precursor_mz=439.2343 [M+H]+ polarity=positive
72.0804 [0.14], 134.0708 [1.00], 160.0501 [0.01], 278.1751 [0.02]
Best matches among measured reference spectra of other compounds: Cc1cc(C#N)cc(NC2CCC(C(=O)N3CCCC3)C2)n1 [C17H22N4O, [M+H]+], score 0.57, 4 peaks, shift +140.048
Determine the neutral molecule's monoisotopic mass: 438.2267
MolecularFormula: C24H30N4O4
If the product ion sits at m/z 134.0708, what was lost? C17H23NO4
What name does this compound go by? N-(1H-1,3-BENZODIAZOL-2-YL)-2-[2-(3,4-DIETHOXYPHENYL)ACETAMIDO]PENTANAMIDE
Give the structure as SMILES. CCCC(NC(=O)Cc1ccc(OCC)c(OCC)c1)C(=O)Nc1nc2ccccc2[nH]1
MS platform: Orbitrap ID-X
CE: 30% (normalized)
